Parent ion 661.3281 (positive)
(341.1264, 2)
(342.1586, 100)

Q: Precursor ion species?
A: [2M+Na]+
Q: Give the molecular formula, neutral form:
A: C17H22FN3O2
Q: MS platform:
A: Bruker timsTOF Pro 2
Q: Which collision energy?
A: 20 eV
Q: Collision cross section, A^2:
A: 250.5
